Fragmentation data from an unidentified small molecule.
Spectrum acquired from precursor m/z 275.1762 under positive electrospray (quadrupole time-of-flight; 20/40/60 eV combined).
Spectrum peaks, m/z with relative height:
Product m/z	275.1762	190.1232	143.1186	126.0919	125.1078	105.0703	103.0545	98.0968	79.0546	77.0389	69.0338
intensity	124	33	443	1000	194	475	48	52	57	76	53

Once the [M+H]+ adduct is accounted for, M = 275.1762 - 1.0073 = 274.1689 Da.
For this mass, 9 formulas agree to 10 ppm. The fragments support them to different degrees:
C13H23FN2O3 -1.3 ppm, 74%
C16H22N2O2 +2.9 ppm, 100%
C9H19FN8O +8.5 ppm, 98%
C13H26N2O2S -9.4 ppm, 74%
Top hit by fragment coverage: C16H22N2O2 [+2.9 ppm, RDBE 7]
Main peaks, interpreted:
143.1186 C7H15N2O+, loss of C9H8O
126.0919 C7H12NO+, loss of C9H11NO
125.1078 C7H13N2+, loss of C9H10O2
105.0703 C8H9+, loss of C8H14N2O2
77.0389 C6H5+, loss of C10H18N2O2; phenyl
Fragment-to-structure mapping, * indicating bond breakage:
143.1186 *NC(C)CN1CCCC1=O
126.0919 *C(C)CN1CCCC1=O
105.0703 *Cc1cccc(C)c1
77.0389 *c1cccc(*)c1
Pretty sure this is Cc1cccc(CC(=O)NC(C)CN2CCCC2=O)c1 - formula checks out as C16H22N2O2.
Isomers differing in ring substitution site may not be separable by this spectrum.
